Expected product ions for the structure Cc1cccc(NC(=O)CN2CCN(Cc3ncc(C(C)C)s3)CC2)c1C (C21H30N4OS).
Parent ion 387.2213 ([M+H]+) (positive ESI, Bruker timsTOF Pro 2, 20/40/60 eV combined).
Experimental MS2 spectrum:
dominant (>30%):
387.2222
intermediate (5-30%):
260.1767; 238.1378; 160.0766; 140.0538; 113.0429; 111.0927; 99.0923; 98.0848; 97.0772
minor (<5%):
186.0920; 134.0971; 101.1082; 83.0613
CCS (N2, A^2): 202.3
